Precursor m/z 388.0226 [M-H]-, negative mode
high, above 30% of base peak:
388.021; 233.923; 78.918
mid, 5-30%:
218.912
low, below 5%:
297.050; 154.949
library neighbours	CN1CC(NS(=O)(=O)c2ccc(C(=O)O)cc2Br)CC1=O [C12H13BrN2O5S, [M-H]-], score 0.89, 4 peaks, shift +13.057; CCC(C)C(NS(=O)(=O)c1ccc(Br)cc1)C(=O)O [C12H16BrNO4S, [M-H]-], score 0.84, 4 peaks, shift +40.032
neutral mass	389.0296
formula	C15H20BrNO4S
groups	carboxylic acid; sulfonamide; benzene ring; aryl bromide
smiles	C1CCCCCC(NS(=O)(=O)c2cccc(Br)c2)C1C(=O)O
instrument	Bruker timsTOF Pro 2
collision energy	stepped 20/40/60 eV
ccs	188.0
